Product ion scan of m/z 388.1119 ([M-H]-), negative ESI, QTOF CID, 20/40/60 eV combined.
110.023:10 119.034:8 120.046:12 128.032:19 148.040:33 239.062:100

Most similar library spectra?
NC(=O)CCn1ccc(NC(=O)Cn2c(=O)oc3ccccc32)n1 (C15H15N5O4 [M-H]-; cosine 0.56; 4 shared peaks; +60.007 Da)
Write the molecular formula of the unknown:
C19H17F2N3O4
Resolved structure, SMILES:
O=C(CCN1C(=O)COc2ccccc21)NCC(=O)Nc1ccc(F)c(F)c1
Library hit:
N-{[(3,4-difluorophenyl)carbamoyl]methyl}-3-(3-oxo-3,4-dihydro-2H-1,4-benzoxazin-4-yl)propanamide
